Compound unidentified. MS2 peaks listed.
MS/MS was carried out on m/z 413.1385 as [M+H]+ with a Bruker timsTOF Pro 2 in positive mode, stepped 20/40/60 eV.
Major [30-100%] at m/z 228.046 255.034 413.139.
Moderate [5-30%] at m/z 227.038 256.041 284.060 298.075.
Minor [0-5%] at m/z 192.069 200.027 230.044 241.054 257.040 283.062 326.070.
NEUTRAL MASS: 412.1302
PRECURSOR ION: C21H22ClN4O3+
FRAGMENTS: 298.075 C16H13ClN3O+; 255.034 C14H8ClN2O+; 227.038 C13H8ClN2+
FORMULA: C21H21ClN4O3
SMILES: CN(CC(=O)N1CCOCC1)C(=O)c1ccc2ncn(-c3ccc(Cl)cc3)c2c1
